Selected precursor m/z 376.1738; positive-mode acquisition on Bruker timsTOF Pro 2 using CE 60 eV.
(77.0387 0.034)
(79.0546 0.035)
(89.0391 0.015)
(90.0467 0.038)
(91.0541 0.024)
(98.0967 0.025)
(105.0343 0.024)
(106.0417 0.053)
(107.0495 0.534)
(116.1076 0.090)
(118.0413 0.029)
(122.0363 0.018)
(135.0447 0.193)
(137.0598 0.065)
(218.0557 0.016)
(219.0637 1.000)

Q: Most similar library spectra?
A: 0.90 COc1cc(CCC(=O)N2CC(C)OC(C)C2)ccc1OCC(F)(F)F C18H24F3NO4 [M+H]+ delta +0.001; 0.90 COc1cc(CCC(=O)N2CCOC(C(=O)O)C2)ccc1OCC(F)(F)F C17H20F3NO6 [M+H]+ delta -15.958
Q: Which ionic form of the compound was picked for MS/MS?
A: [M+H]+
Q: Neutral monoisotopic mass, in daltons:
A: 375.1657
Q: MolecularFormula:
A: C18H24F3NO4
Q: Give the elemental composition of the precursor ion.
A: C18H25F3NO4+
Q: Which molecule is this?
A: 1-(2,5-dimethylmorpholin-4-yl)-3-[3-methoxy-4-(2,2,2-trifluoroethoxy)phenyl]propan-1-one
Q: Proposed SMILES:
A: c1c(CCC(=O)N2CC(C)OCC2C)ccc(OCC(F)(F)F)c1OC
